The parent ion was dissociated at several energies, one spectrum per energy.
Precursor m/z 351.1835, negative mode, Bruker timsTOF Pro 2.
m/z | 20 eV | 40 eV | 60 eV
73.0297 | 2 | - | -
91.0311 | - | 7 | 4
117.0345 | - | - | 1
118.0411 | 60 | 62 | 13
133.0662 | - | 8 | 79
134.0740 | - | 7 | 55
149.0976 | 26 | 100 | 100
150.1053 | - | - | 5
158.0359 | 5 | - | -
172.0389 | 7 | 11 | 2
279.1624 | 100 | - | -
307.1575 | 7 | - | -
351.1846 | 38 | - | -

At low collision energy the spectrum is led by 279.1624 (C17H19N4-); at high energy, 149.0976 (C10H13O-) takes over.
Adduct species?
[M-H]-
Major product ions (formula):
279.1624 C17H19N4-; 149.0976 C10H13O-; 134.0740 C7H8N3-; 133.0662 C9H9O-; 118.0411 C6H4N3-
From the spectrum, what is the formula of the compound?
C20H24N4O2
SMILES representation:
CC(Oc1cccc(C(C)(C)C)c1)C(=O)NCc1nnc2ccccn12
Title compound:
2-(3-tert-butylphenoxy)-N-({[1,2,4]triazolo[4,3-a]pyridin-3-yl}methyl)propanamide
